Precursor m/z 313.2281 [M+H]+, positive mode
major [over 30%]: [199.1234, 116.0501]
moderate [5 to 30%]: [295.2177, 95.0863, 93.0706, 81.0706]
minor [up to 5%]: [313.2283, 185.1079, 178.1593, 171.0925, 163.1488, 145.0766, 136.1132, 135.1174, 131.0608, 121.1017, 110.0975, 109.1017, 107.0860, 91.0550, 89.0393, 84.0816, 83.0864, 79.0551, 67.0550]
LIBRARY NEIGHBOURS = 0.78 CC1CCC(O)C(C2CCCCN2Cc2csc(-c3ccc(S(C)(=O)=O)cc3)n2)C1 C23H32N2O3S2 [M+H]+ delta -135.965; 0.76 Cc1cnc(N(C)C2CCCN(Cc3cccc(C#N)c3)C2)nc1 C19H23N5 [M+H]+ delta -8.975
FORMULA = C20H28N2O
GROUPS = alcohol; tertiary amine; nitrile; benzene ring; piperidine
SMILES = CC1CCC(O)C(C2CCCCN2Cc2ccc(C#N)cc2)C1
INSTRUMENT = Bruker timsTOF Pro 2
COLLISION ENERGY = 40 eV
CCS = 179.2
